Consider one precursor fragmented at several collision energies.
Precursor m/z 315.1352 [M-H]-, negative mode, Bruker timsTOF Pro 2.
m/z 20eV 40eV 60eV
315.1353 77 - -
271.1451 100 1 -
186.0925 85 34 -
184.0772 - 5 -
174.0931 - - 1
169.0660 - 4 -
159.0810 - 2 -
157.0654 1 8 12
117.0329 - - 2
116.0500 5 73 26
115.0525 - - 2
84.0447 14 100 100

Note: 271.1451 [C16H19N2O2-] is the top peak at low CE, replaced by 84.0447 [C4H6NO-] once the energy is high.
Fragments: 271.1451 C16H19N2O2-, 186.0925 C12H12NO-, 157.0654 C11H9O-, 116.0500 C8H6N-, 84.0447 C4H6NO-
Formula: C17H20N2O4
Smiles: O=C1CCCN1Cc1ccccc1CNC(=O)C1(C(=O)O)CC1
